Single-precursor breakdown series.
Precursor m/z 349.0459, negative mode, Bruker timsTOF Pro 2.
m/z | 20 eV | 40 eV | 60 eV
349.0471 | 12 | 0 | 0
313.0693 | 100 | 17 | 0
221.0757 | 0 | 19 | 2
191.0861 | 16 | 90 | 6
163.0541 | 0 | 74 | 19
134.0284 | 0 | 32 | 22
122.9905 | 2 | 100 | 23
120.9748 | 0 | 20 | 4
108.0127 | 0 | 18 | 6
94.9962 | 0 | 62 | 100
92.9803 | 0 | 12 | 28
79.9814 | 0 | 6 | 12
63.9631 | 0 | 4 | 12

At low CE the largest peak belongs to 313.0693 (C13H17N2O3S2-); by high CE, 94.9962 (C5H3S-) is largest.
- How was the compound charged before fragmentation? [M-H]-
- Fragment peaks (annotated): 313.0693 C13H17N2O3S2-, 221.0757 C11H13N2OS-, 191.0861 C7H15N2O2S-, 163.0541 C5H11N2O2S-, 134.0284 C4H8NO2S-, 122.9905 C6H3OS-, 120.9748 C6HOS-, 108.0127 C2H6NO2S-
- Elemental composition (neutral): C13H19ClN2O3S2
- Predicted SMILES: CCS(=O)(=O)NC1CCN(C(=O)Cc2ccc(Cl)s2)CC1
- Compound: N-{1-[2-(5-chlorothiophen-2-yl)acetyl]piperidin-4-yl}ethane-1-sulfonamide
